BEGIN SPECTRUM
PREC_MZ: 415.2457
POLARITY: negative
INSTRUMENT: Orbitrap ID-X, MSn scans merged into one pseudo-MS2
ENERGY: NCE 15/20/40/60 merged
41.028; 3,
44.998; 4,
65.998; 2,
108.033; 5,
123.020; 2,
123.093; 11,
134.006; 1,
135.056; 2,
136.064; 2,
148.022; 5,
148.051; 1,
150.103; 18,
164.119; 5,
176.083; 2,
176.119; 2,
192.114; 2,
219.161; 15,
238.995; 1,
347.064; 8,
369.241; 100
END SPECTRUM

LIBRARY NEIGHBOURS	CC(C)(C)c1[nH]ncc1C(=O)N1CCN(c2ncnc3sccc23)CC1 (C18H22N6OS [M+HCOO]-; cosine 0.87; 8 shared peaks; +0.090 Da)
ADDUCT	[M+HCOO]-
CANDIDATE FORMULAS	C12H34N8O3S (+0.1 ppm), C20H38N2S2 (-0.4 ppm), C20H30N6O (-1.7 ppm), C22H39ClS (+3.8 ppm); 14 CHNOPSFCl formulas within 5 ppm
FORMULA	C20H30N6O
SMILES	Cc1cc(N2CCN(C(=O)c3cn[nH]c3C(C)(C)C)CC2)nc(C(C)C)n1
NAME	4-[4-(3-tert-butyl-1H-pyrazole-4-carbonyl)piperazin-1-yl]-6-methyl-2-(propan-2-yl)pyrimidine
